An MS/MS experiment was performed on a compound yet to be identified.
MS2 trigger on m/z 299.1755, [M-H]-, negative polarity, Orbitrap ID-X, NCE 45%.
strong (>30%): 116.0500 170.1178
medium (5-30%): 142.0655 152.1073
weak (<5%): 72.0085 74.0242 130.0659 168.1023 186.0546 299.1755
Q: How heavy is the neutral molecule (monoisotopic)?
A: 300.1838
Q: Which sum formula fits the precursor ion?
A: C18H23N2O2-
Q: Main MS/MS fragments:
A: 170.1178 C9H16NO2-; 152.1073 C9H14NO-; 142.0655 C10H8N-; 116.0500 C8H6N-; 72.0085 C2H2NO2-
Q: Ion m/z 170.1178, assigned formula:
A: C9H16NO2-
Q: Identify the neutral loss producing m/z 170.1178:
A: C9H7N
Q: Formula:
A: C18H24N2O2
Q: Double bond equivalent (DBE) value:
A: 8
Q: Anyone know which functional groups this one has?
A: carboxylic acid, secondary amine, benzene ring, indole
Q: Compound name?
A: N-(cyclohexylmethyl)tryptophan
Q: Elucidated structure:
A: O=C(O)C(Cc1c[nH]c2ccccc12)NCC1CCCCC1
